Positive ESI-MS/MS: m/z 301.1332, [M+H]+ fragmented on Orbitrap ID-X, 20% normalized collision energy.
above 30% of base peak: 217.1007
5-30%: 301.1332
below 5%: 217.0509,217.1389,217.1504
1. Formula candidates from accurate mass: C12H20N4O3S (+1.0 ppm), C10H22F2N4S2 (+1.8 ppm), C15H16F4N2 (+3.2 ppm), C17H17FN2O2 (-4.9 ppm); 19 CHNOPSFCl formulas within 5 ppm
2. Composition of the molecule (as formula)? C12H20N4O3S
3. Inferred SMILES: C1CC(NS(=O)(=O)C2CC2)CN(Cc2nnc(C)o2)C1
4. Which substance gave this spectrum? N-{1-[(5-methyl-1,3,4-oxadiazol-2-yl)methyl]piperidin-3-yl}cyclopropanesulfonamide
